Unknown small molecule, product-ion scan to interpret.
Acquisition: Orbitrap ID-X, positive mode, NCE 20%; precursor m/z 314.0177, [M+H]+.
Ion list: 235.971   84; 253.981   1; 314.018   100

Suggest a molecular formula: C16H12BrNO. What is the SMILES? O=c1[nH]c2ccc(Br)cc2cc1Cc1ccccc1.
